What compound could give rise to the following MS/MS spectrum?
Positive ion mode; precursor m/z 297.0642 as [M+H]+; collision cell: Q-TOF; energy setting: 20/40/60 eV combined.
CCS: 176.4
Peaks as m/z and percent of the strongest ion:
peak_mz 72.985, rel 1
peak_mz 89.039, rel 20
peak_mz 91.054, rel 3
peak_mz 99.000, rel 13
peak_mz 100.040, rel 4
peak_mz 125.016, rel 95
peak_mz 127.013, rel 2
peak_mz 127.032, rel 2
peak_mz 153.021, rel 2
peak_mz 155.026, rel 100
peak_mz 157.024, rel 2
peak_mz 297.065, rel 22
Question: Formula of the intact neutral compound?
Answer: C13H13ClN2O4
Question: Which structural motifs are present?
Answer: amide, methoxy, benzene ring, aryl chloride
Question: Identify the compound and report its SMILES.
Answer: COc1cc(Cl)ccc1CNC(=O)c1cc(=O)n(C)o1
